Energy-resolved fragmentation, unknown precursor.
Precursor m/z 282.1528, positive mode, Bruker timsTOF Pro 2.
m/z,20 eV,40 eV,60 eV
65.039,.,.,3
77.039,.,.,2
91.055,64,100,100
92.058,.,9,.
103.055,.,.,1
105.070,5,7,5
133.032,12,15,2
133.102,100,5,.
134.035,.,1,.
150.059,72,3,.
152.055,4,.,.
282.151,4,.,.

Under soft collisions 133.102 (C10H13+) leads; under hard collisions 91.055 (C7H7+) leads.
Q: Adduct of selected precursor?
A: [M+H]+
Q: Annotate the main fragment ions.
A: 150.059 C5H12NO2S+, 133.102 C10H13+, 133.032 C5H9O2S+, 91.055 C7H7+
Q: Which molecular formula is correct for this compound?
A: C15H23NO2S
Q: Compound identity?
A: 3-{[(2-methyl-1-phenylpropyl)amino]methyl}-1lambda6-thiolane-1,1-dione
Q: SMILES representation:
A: N(CC1CCS(=O)(=O)C1)C(c1ccccc1)C(C)C
